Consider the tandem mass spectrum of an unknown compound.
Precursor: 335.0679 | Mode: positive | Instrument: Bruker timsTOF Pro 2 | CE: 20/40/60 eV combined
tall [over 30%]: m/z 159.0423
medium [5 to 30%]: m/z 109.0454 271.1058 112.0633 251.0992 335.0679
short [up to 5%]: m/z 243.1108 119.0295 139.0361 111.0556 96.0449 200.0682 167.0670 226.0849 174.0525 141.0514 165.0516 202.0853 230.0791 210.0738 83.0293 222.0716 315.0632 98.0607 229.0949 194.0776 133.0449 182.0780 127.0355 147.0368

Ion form [M+H]+; neutral M computed as 335.0679 - 1.0073 = 334.0606.
Accurate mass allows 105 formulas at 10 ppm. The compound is C13H13F3N2O3S (+2.2 ppm, 7 rings plus double bonds).
Going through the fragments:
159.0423 C8H6F3+, loss of C5H8N2O3S
119.0295 C8H4F+, loss of C5H10F2N2O3S
112.0633 C5H8N2O+, loss of C8H6F3O2S
111.0556 C5H7N2O+, loss of C8H7F3O2S
96.0449 C5H6NO+, loss of C8H8F3NO2S
Explained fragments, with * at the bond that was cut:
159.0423 *Cc1cccc(C(F)(F)F)c1
112.0633 *Nc1onc(C)c1C
111.0556 *Nc1onc(C)c1C
96.0449 *c1onc(C)c1C
Structure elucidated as Cc1noc(NS(=O)(=O)Cc2cccc(C(F)(F)F)c2)c1C; its formula is C13H13F3N2O3S.
